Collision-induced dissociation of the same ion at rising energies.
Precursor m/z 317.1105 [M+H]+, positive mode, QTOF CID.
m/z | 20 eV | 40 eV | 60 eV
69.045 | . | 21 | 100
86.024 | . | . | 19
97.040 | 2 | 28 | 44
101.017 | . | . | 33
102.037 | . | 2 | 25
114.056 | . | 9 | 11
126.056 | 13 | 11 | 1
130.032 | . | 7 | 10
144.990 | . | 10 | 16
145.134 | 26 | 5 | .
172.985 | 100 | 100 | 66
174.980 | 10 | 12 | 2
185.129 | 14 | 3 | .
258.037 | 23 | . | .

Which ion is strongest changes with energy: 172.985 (C5H5N2OS2+) at the low end, 69.045 (C3H5N2+) at the high end.
For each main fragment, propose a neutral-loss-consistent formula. 258.037 C9H12N3O2S2+, 185.129 C9H17N2O2+, 172.985 C5H5N2OS2+, 145.134 C7H17N2O+, 144.990 C4H5N2S2+, 126.056 C6H8NO2+, 114.056 C5H8NO2+, 102.037 C4H8NS+
Determine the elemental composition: C12H20N4O2S2
Annotation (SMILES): CCN(CC(=O)NC(C)C)C(=O)CSc1nnc(C)s1
